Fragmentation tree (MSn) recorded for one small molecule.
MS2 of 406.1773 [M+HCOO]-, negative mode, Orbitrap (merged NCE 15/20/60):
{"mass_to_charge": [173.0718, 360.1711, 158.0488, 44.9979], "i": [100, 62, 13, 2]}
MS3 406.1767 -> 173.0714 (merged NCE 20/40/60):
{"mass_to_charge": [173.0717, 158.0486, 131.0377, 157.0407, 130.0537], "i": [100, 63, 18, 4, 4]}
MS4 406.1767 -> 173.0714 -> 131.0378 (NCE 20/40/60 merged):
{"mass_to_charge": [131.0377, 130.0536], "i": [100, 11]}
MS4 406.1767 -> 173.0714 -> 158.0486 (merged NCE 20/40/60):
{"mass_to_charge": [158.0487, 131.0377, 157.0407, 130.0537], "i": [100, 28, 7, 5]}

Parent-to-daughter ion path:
C23H24N3O4- -(C13H15NO3)-> C10H9N2O- -(C2H4N)-> C8H5NO-
C23H24N3O4- -(C13H15NO3)-> C10H9N2O- -(CH3)-> C9H6N2O-
What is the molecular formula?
C22H23N3O2
Structure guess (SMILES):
Cn1c(=O)ccc2ccc(NC(=O)NC3(C)CCCc4ccccc43)cc21
